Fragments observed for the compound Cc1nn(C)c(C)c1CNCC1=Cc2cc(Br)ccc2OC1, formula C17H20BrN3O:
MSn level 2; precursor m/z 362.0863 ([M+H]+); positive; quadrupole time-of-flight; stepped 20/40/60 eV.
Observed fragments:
111.0930=227 "C6H11N2+";
115.0557=65 "C9H7+";
123.0923=1000 "C7H11N2+";
222.9746=96 "C10H8BrO+";
255.1486=53;
319.0444=42;
362.0874=468 "C17H21BrN3O+"
